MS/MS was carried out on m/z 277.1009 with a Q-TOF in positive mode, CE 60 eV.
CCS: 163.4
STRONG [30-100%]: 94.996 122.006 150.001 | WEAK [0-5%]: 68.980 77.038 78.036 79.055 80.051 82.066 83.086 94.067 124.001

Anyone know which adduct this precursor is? [M+H]+
From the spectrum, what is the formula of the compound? C14H16N2O2S
Q: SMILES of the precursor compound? O=C(NC1CC12CCOCC2)c1cc2sccc2[nH]1
